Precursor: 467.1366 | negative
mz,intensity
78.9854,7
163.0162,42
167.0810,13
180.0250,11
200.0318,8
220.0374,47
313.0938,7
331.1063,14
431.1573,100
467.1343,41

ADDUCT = [M+Cl]-
FORMULA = C20H24F4N2O4
PRECURSOR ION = C20H24ClF4N2O4-
SMILES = CC(C)(C)OC(=O)N1CCC(C(=O)NCC(=O)c2ccc(F)c(C(F)(F)F)c2)CC1
INSTRUMENT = Orbitrap ID-X
COLLISION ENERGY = stepped or merged NCE 15/20/60
